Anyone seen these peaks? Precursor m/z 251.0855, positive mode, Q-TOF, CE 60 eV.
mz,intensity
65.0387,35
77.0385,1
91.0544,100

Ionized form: [M+H-CH3OH]+. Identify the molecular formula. C13H18N2O3S. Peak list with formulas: 91.0544 C7H7+. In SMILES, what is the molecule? N#CCCN(CCOC)S(=O)(=O)c1ccc(C)cc1. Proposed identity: N-(2-cyanoethyl)-N-(2-methoxyethyl)-4-methylbenzene-1-sulfonamide.
